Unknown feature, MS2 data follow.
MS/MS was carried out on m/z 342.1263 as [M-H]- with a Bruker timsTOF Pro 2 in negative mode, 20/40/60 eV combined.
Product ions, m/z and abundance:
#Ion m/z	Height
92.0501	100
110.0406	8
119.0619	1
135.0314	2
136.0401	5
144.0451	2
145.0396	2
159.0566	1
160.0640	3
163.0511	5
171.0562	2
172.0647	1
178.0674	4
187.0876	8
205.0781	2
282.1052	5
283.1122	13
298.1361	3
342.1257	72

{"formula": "C18H18FN3O3", "smiles": "CN(Cc1ncccc1C(=O)O)C1CCN(c2ccccc2F)C1=O"}
